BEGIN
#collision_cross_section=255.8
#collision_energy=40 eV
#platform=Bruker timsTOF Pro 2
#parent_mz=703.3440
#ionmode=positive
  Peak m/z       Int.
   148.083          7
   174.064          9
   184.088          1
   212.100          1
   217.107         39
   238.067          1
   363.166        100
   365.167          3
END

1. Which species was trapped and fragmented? [2M+Na]+
2. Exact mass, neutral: 340.1760
3. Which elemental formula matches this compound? C16H20N8O
4. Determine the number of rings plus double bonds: 11
5. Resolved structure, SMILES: CC(NC(=O)NCCCn1cccn1)c1nnnn1-c1ccccc1
